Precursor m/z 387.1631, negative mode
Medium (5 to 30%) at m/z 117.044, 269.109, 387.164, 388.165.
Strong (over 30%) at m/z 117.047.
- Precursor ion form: [M-H]-
- What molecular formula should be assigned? C23H21FN4O
- Annotated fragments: 117.044 C7H5N2-
- What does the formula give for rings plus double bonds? 15
- What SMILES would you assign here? O=C(NCc1ccccc1)NC(Cn1cnc2ccccc21)c1ccc(F)cc1
- Any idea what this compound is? 3-[2-(1H-1,3-benzodiazol-1-yl)-1-(4-fluorophenyl)ethyl]-1-benzylurea
- Which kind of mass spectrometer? Bruker timsTOF Pro 2
- CE: 20 eV
- Collision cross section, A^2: 196.5
